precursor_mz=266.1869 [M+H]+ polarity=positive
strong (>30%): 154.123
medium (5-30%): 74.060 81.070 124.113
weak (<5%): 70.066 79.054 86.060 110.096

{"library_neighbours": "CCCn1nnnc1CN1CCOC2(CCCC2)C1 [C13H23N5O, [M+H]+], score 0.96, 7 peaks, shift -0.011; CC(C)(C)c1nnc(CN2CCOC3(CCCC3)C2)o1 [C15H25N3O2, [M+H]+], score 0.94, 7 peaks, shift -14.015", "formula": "C14H23N3O2", "smiles": "CC(C)c1nnc(CN2CCOC3(CCCC3)C2)o1", "instrument": "Bruker timsTOF Pro 2", "collision_energy": "40 eV", "ccs": "167.1"}
